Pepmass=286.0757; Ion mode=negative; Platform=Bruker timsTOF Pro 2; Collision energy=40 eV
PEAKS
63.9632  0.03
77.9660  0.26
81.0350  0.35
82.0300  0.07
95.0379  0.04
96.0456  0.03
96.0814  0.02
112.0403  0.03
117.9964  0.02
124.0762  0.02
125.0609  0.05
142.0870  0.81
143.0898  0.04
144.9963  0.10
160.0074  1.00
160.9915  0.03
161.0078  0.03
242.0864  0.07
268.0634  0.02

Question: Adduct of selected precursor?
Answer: [M-H]-
Question: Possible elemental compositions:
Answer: C7H16Cl2FN7 (+0.5 ppm), C12H17NO5S (+0.8 ppm), C8H16F2N3O4P (-5.8 ppm), C10H14ClF4N3 (+6.1 ppm); 36 CHNOPSFCl formulas within 10 ppm
Question: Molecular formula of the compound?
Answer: C12H17NO5S
Question: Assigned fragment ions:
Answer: 160.0074 C5H6NO3S-, 144.9963 C5H5O3S-, 142.0870 C7H12NO2-, 81.0350 C5H5O-, 77.9660 NO2S-
Question: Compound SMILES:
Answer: Cc1ccc(S(=O)(=O)NC2CCC(CC(=O)O)C2)o1
